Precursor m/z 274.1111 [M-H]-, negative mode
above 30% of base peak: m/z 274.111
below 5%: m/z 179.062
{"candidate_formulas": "C13H14FN5O (+0.5 ppm), C9H19F2NO6 (+1.2 ppm), C13H22FNS2 (+2.2 ppm); 7 CHNOPSFCl formulas within 5 ppm", "formula": "C13H14FN5O", "smiles": "O=C(c1cn[nH]n1)N1CCN(c2ccc(F)cc2)CC1", "instrument": "Orbitrap ID-X", "collision_energy": "NCE 20%"}
